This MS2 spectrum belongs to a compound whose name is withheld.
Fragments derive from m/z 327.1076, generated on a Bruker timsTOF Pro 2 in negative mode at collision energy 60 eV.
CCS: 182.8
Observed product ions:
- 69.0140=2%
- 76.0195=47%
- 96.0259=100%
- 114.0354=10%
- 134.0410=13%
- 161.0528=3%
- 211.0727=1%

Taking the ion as [M-H]-, the neutral mass is 327.1076 + 1.0073 = 328.1149 Da.
Elemental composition C17H14F2N4O (+4.0 ppm, RDBE 12), picked from 61 formulas within 10 ppm.
Fragments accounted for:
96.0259 C5H3FN-, loss of C12H10FN3O
76.0195 C5H2N-, loss of C12H11F2N3O
Pieces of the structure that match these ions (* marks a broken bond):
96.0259 *c1cncc(F)c1
76.0195 *c1cncc(*)c1
Assigned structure O=C(NCCc1ccn(-c2ccc(F)cc2)n1)c1cncc(F)c1; molecular formula C17H14F2N4O.
